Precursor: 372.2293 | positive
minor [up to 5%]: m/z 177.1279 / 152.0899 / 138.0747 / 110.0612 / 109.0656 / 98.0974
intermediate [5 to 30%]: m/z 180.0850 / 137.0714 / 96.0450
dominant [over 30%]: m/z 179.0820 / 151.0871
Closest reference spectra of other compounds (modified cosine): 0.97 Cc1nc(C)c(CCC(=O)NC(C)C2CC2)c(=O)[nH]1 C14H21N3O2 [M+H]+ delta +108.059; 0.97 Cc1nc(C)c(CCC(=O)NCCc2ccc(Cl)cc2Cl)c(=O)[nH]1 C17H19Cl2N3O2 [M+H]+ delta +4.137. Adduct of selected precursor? [M+H]+. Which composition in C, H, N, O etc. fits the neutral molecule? C21H29N3O3. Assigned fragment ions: 179.0820 C9H11N2O2+; 151.0871 C8H11N2O+; 137.0714 C7H9N2O+; 109.0656 C7H9O+; 96.0450 C5H6NO+. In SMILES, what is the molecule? CCc1ccc(C2CCCCCN2C(=O)CCc2c(C)nc(C)[nH]c2=O)o1. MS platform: Bruker timsTOF Pro 2. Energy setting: 40 eV. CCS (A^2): 195.0.
